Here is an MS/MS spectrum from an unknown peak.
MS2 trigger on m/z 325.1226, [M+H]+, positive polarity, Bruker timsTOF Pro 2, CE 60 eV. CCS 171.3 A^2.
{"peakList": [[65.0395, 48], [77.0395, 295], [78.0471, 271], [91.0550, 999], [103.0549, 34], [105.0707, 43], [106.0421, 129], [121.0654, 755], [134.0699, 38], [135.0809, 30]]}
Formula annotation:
C15H20N2O4S
Structure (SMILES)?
COc1cccc(CS(=O)(=O)Cc2nnc(C(C)(C)C)o2)c1
